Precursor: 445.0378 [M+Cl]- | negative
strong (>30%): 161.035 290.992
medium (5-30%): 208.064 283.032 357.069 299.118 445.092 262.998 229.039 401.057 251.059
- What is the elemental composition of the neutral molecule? C17H16F2N4O2S2
- Canonical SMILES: O=S(=O)(c1cccn2c(SCc3cc(F)cc(F)c3)nnc12)N1CCCC1
- Can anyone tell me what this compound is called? 1-[(3-{[(3,5-DIFLUOROPHENYL)METHYL]SULFANYL}-[1,2,4]TRIAZOLO[4,3-A]PYRIDIN-8-YL)SULFONYL]PYRROLIDINE
- MS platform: Orbitrap ID-X
- CE: stepped or merged NCE 20/30/60
